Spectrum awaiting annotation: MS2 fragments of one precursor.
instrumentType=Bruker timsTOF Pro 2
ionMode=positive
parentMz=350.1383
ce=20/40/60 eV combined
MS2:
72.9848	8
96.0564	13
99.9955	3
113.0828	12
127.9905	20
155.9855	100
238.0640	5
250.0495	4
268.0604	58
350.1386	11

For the [M+H]+ case the neutral comes to 350.1383 - 1.0073 = 349.1310 Da.
formula_candidates=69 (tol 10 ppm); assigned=C16H20ClN5O2; error=+1.3 ppm; rdbe=9
Annotated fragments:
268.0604 C10H11ClN5O2+, loss of C6H10
155.9855 C6H3ClNO2+, loss of C10H18N4
127.9905 C5H3ClNO+, loss of C11H18N4O
113.0828 C4H9N4+, loss of C12H12ClNO2
96.0564 C4H6N3+, loss of C12H15ClN2O2
Substructure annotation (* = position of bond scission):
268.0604 *Oc1ncc(C(=O)NCc2ncn(C)n2)cc1Cl
155.9855 *Oc1ncc(C(*)=O)cc1Cl
127.9905 *Oc1ncc(*)cc1Cl
113.0828 *NCc1ncn(C)n1
The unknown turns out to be 5-chloro-6-(cyclohexyloxy)-N-[(1-methyl-1H-1,2,4-triazol-3-yl)methyl]pyridine-3-carboxamide; its formula is C16H20ClN5O2 and its SMILES is Cn1cnc(CNC(=O)c2cnc(OC3CCCCC3)c(Cl)c2)n1.
